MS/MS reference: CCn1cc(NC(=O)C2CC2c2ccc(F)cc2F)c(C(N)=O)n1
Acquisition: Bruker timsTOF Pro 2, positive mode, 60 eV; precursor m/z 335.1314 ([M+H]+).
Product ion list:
big peaks: 127.0360; 133.0454; 151.0359; 153.0517; 163.0362 | mid-size peaks: 110.0356; 136.0148; 138.0672; 141.0152; 143.0299; 188.0441; 189.0445; 190.0475; 191.0416; 216.0621; 217.0578
Collision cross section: 179.5
